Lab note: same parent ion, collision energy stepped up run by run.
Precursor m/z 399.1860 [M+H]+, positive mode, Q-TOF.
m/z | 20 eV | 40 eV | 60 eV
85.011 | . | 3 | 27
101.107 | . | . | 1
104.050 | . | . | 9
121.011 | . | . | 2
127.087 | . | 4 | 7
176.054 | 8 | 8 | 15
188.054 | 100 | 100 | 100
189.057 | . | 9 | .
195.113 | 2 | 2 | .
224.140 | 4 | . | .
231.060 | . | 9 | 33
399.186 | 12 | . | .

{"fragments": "231.060 C12H11N2OS+, 188.054 C11H10NS+, 176.054 C10H10NS+", "formula": "C21H26N4O2S", "name": "4-cyclopropanecarbonyl-N-[(4-methyl-2-phenyl-1,3-thiazol-5-yl)methyl]-1,4-diazepane-1-carboxamide", "smiles": "Cc1nc(-c2ccccc2)sc1CNC(=O)N1CCCN(C(=O)C2CC2)CC1"}
